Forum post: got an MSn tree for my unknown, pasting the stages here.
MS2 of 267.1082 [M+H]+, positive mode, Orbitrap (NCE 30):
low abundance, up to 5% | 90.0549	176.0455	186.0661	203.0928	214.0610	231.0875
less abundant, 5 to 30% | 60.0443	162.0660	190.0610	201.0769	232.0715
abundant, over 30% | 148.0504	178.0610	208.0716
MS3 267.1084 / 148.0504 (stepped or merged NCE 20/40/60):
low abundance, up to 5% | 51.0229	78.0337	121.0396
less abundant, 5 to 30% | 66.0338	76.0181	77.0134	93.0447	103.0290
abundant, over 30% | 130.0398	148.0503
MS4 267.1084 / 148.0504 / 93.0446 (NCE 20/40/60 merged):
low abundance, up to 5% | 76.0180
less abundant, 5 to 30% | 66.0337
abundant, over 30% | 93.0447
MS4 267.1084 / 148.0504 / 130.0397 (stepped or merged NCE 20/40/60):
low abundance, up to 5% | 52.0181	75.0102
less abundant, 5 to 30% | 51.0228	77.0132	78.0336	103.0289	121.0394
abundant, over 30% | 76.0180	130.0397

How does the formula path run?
C11H15N4O4+, minus C4H9NO3 gives C7H6N3O+, minus C2HNO gives C5H5N2+
C11H15N4O4+, minus C4H9NO3 gives C7H6N3O+, minus H2O gives C7H4N3+
- Formula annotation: C11H14N4O4
- Assign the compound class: Organoheterocyclic compounds / Pyrrolopyrimidines
- Report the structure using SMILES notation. O=c1nc[nH]c2c(C3NC(CO)C(O)C3O)c[nH]c12
- What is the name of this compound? Forodesine
